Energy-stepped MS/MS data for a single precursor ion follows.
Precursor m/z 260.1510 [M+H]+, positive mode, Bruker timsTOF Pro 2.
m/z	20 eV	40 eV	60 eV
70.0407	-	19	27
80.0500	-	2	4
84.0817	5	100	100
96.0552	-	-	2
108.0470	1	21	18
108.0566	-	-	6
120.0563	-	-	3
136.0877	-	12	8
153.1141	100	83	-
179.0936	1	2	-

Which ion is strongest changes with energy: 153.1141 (C7H13N4+) at the low end, 84.0817 (C5H10N+) at the high end.
Q: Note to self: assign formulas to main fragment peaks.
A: 153.1141 C7H13N4+, 136.0877 C7H10N3+, 84.0817 C5H10N+, 70.0407 C2H4N3+
Q: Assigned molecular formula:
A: C13H17N5O
Q: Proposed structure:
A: Cc1cc[nH]c1C(=O)N1CCCCC1c1nc[nH]n1
